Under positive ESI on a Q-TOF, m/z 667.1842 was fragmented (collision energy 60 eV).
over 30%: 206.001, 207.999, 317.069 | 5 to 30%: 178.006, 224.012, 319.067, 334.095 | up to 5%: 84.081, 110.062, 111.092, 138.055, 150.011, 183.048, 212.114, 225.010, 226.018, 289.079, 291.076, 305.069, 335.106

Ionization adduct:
[2M+H]+
Predicted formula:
C16H16ClN3O3
Give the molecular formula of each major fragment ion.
334.095 C16H17ClN3O3+; 317.069 C16H14ClN2O3+; 206.001 C10H5ClNO2+
Name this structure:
(3S,4S)-1-[2-(2-chlorophenyl)-1,3-oxazole-4-carbonyl]-4-methylpyrrolidine-3-carboxamide
SMILES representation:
c1(C(=O)N2CC(C)C(C(N)=O)C2)coc(-c2ccccc2Cl)n1
